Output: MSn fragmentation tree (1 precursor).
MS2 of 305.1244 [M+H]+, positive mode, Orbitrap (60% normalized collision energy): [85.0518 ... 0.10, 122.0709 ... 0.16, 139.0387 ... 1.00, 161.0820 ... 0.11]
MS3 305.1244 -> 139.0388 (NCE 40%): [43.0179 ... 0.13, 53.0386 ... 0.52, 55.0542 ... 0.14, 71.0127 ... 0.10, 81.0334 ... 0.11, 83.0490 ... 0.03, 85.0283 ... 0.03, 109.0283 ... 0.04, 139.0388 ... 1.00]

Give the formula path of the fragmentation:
C14H17N4O4+ -(C7H10N4O)-> C7H7O3+
FORMULA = C14H16N4O4
SMILES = Cc1cc(=O)c(OCC(=O)NCCNc2ncccn2)co1
